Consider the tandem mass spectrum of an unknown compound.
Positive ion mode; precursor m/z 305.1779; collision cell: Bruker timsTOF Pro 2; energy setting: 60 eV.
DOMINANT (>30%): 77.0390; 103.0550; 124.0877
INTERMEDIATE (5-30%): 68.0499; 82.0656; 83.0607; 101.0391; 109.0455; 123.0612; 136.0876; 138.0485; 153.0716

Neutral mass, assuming [M+H]+: 305.1779 - 1.0073 = 304.1706 Da.
Formula: C16H21FN4O, +2.2 ppm, RDBE 8 (one of 17 candidates at 10 ppm).
Fragment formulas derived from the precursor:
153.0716 C9H10FO+, loss of C7H12N4
123.0612 C8H8F+, loss of C8H14N4O
109.0455 C7H6F+, loss of C9H16N4O; fluorobenzyl
101.0391 C8H5+, loss of C8H17FN4O
77.0390 C6H5+, loss of C10H17FN4O; phenyl
Interpreted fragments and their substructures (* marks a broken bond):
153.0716 *C(C)c1c(F)cccc1OC
123.0612 *c1cccc(F)c1C(*)C
Formula C16H21FN4O - structure COc1cccc(F)c1C(C)NCc1nnc(C2CC2)n1C.
